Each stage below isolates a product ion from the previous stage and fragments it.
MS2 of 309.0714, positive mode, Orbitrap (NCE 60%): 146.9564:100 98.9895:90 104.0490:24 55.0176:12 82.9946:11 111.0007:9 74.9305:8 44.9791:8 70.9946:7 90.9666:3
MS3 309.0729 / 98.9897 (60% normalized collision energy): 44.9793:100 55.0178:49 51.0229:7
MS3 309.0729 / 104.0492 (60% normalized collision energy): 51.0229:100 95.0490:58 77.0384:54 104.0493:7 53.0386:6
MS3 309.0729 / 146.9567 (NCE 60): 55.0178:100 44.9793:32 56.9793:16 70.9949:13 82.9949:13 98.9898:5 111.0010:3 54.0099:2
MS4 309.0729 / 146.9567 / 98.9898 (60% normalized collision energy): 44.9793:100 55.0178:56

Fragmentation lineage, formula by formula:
C14H17N2O2S2+, minus C7H11NO2S2 gives C7H6N+
C14H17N2O2S2+, minus C10H14N2 gives C4H3O2S2+, minus OS gives C4H3OS+
- Give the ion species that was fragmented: [M+H]+
- Formula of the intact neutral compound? C14H16N2O2S2
- Connectivity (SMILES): CCCN=C(NS(=O)(=O)c1cccs1)c1ccccc1
